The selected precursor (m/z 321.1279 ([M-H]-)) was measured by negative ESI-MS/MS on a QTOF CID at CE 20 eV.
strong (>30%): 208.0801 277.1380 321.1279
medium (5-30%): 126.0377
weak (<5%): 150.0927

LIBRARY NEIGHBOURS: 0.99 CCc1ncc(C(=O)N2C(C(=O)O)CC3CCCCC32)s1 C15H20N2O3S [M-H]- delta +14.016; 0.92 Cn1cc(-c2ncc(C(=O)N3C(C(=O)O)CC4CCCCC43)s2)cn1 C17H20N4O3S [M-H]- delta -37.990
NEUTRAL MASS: 322.1351
FORMULA: C16H22N2O3S
FRAGMENTS: 277.1380 C15H21N2OS-, 208.0801 C11H14NOS-, 126.0377 C6H8NS-
RDBE: 7
SMILES: CCCc1ncc(C(=O)N2C(C(=O)O)CC3CCCCC32)s1
